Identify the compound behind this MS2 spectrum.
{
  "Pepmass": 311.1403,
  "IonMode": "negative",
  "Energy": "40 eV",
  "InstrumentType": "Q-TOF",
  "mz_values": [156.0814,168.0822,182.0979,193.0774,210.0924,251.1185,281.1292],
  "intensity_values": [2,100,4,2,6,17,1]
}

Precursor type [M-H]-; M(neutral) = 311.1403 + 1.0073 = 312.1476 Da.
Mass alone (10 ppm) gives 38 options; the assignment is C18H20N2O3, error +0.6 ppm, RDBE 10.
Fragment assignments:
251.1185 C16H15N2O-, loss of C2H4O2
168.0822 C12H10N-, loss of C6H9NO3
The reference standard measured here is N-[3-(hydroxymethyl)oxolan-3-yl]-2-methyl-6-phenylpyridine-3-carboxamide, C18H20N2O3, OCC1(NC(=O)c2ccc(-c3ccccc3)nc2C)CCOC1.
